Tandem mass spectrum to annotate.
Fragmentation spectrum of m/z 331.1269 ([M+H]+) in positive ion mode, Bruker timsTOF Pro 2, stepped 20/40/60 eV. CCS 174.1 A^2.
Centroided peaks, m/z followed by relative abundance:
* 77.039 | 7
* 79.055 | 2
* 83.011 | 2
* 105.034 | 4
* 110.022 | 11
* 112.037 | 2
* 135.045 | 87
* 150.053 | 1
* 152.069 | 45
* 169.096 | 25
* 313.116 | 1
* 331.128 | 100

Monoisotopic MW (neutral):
330.1191
Dominant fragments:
169.096 C6H12F3N2+; 152.069 C6H9F3N+; 110.022 C3H3F3N+
What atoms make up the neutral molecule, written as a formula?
C15H17F3N2O3
Functional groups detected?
amide; tertiary amine; benzene ring; pyrrolidine; trifluoromethyl
Propose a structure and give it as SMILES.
O=C(Cc1ccc2c(c1)OCO2)NC1CCN(CC(F)(F)F)C1
